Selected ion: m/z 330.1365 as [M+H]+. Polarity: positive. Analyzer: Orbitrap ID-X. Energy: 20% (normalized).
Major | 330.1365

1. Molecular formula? C18H20ClN3O
2. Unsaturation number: 10
